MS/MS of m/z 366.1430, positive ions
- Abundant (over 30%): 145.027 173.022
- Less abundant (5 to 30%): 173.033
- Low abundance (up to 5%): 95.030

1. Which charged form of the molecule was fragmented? [M+H]+
2. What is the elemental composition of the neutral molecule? C18H18F3N3O2
3. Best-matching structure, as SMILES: CCc1nnc(C23CCC2CCN3C(=O)c2cccc(C(F)(F)F)c2)o1
4. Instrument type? Bruker timsTOF Pro 2
5. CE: 60 eV
6. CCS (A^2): 185.1
